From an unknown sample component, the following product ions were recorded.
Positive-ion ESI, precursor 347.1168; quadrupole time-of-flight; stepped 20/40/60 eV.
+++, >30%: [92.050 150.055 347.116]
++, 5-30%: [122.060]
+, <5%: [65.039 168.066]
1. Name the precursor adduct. [M+H]+
2. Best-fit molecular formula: C18H19ClN2O3
3. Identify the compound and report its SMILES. COc1cc(C)cnc1C(=O)N1CCC(Oc2ccccc2Cl)C1
